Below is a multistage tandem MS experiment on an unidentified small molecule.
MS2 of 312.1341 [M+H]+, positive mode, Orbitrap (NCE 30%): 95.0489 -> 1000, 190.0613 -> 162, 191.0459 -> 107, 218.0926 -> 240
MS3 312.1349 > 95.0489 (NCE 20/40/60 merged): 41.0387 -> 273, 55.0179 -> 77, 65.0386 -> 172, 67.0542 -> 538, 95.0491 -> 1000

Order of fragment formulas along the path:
C17H18N3O3+ -(C11H11N3O2)-> C6H7O+
Question: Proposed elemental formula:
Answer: C17H17N3O3
Question: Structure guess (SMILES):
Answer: CCn1nc(C(=O)NC(C)c2ccco2)c2ccccc2c1=O
